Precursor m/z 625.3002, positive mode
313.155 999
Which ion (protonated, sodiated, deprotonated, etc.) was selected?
[2M+H]+
Formula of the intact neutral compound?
C18H20N2O3
Assign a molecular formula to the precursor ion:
C36H41N4O6+
Main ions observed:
313.155 C18H21N2O3+
RDBE:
10
MS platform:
Bruker timsTOF Pro 2
Which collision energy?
20 eV
Collision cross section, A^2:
246.6
